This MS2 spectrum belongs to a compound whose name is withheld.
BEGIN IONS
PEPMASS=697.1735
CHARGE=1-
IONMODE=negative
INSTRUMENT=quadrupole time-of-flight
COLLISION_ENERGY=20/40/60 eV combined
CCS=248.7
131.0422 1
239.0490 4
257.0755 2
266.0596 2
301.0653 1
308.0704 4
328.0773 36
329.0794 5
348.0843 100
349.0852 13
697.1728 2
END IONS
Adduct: [2M-H]-. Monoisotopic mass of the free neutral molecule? 349.0908. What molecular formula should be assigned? C13H17F2N3O4S. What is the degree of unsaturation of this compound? 6. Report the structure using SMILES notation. O=C(O)C1CC12CCN(S(=O)(=O)c1cnn(CC(F)F)c1)CC2.
